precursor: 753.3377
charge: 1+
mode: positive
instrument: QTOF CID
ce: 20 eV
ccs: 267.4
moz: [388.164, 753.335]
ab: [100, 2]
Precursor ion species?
[2M+Na]+
Best-fit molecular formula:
C21H23N3O3
Sum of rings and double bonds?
12
